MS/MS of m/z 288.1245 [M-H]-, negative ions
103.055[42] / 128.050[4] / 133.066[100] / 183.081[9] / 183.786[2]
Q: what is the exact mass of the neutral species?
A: 289.1314
Q: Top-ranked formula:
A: C16H19NO4
Q: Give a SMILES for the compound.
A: O=C(c1ccc2c(c1)CCOC2)N1CCCC(C(=O)O)C1
Q: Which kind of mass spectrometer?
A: Bruker timsTOF Pro 2
Q: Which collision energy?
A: 60 eV
Q: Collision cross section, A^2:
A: 171.6
